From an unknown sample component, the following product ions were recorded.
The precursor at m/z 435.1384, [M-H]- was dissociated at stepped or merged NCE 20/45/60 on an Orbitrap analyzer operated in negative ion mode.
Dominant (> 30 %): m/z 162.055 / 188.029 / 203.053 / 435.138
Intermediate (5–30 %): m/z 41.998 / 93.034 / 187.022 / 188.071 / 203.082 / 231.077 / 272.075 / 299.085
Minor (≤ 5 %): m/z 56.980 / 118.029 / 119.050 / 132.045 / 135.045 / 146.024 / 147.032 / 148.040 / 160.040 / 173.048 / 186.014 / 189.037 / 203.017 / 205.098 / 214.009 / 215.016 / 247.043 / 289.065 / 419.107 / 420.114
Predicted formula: C24H24N2O4S
Enter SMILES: COc1ccc(-c2cc(C(=O)N3CCN(C(=O)c4cccc(O)c4)CC3)sc2C)cc1
